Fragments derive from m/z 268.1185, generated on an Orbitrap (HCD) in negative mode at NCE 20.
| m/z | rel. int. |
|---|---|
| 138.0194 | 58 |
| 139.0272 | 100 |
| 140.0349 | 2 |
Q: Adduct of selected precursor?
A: [M-H]-
Q: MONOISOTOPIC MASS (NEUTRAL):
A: 269.1263
Q: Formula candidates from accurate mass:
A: C8H20ClN5O3 (+1.1 ppm), C11H21F2NO2S (-1.2 ppm), C13H19NO5 (-2.0 ppm), C9H15F4N5 (-2.2 ppm); 6 CHNOPSFCl formulas within 5 ppm
Q: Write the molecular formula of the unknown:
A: C13H19NO5
Q: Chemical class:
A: Organoheterocyclic compounds > Pyridines and derivatives > Hydropyridines
Q: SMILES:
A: COC(O)(CC(C)C)C1Oc2cc(C)[nH]c(=O)c2O1
Q: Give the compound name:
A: 2-(1-hydroxy-1-methoxy-3-methylbutyl)-6-methyl-5H-[1,3]dioxolo[4,5-c]pyridin-4-one
